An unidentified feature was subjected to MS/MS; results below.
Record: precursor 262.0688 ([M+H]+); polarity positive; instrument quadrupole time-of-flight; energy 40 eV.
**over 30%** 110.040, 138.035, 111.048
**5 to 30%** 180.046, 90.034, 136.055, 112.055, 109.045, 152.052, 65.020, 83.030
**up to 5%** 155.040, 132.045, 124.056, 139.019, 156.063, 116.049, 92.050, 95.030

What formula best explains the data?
C11H10F3NO3
SMILES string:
CC(=O)Nc1cc(C(=O)OCC(F)F)ccc1F
Annotated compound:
2,2-difluoroethyl 3-acetamido-4-fluorobenzoate
